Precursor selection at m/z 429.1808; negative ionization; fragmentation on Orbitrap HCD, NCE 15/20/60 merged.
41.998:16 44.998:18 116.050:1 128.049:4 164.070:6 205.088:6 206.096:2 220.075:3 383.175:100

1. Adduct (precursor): [M+HCOO]-
2. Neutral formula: C25H24N2O2
3. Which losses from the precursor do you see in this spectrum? CH2O2 (formic acid from the adduct) to 383.175
4. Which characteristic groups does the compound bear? amide; benzene ring; indole
5. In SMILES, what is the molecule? CCOc1ccc(C(=O)NCC(c2ccccc2)c2c[nH]c3ccccc23)cc1
6. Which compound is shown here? 4-ethoxy-N-[2-(1H-indol-3-yl)-2-phenylethyl]benzamide
